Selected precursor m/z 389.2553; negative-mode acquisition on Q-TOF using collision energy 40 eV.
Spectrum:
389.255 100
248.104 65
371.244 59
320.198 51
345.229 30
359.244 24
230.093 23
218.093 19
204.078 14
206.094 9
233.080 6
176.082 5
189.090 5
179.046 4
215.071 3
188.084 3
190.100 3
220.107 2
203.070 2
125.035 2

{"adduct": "[M-H]-", "neutral_mass": "390.2631", "neutral_losses": "H2O (water) to 371.244; CH2O (formaldehyde) to 359.244", "formula": "C21H34N4O3", "groups": "amide, aniline nitrogen, piperidine, morpholine, pyrimidine", "smiles": "CCCC1(C)CCCN(C(=O)CCc2c(C)nc(N3CCOCC3)[nH]c2=O)C1"}
